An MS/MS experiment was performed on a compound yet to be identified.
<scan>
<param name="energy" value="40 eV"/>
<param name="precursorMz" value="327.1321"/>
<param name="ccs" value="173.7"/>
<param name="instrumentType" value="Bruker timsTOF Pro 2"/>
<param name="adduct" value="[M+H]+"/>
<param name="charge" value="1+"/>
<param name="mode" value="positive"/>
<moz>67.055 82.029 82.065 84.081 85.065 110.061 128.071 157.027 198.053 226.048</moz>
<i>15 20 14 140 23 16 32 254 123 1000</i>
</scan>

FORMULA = C16H17F3N2O2
SMILES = O=C(c1cc2cc(C(F)(F)F)ccc2n1C)N1CCCC(O)C1
NAME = 1-[1-methyl-5-(trifluoromethyl)-1H-indole-2-carbonyl]piperidin-3-ol
